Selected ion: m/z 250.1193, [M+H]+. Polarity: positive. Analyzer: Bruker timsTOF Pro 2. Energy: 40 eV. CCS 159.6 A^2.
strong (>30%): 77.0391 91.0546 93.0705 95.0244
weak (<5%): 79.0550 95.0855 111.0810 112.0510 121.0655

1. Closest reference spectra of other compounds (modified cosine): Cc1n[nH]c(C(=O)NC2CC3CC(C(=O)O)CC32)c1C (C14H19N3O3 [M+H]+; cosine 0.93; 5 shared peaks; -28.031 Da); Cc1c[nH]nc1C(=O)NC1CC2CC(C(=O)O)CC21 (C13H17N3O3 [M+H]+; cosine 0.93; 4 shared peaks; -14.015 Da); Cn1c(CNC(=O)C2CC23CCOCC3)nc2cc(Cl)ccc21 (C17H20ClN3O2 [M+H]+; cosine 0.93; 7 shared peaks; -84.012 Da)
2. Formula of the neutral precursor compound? C12H15N3O3
3. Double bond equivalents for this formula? 7
4. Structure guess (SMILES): C12CC(C(=O)O)CC1C(NC(=O)c1ccn[nH]1)C2
5. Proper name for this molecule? rac-(1R,5R,6S)-6-(1H-pyrazole-5-amido)bicyclo[3.2.0]heptane-3-carboxylic acid
